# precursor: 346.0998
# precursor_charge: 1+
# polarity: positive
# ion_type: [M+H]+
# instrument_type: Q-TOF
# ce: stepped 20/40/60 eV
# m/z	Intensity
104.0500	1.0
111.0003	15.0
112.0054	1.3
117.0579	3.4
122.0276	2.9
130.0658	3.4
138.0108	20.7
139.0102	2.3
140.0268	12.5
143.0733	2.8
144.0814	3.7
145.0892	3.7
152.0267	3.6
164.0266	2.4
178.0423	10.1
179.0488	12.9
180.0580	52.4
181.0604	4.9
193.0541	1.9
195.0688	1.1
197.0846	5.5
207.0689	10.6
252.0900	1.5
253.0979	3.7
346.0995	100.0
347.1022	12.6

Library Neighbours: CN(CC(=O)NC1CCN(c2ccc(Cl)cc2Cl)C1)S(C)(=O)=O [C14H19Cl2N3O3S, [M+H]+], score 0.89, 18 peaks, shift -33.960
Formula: C14H20ClN3O3S
Fragments: 207.0689 C11H12ClN2+, 197.0846 C10H14ClN2+, 180.0580 C10H11ClN+, 179.0488 C5H11N2O3S+, 178.0423 C10H9ClN+, 140.0268 C7H7ClN+, 138.0108 C7H5ClN+, 111.0003 C6H4Cl+
Smiles: CCS(=O)(=O)NCC(=O)NC1CCN(c2cccc(Cl)c2)C1
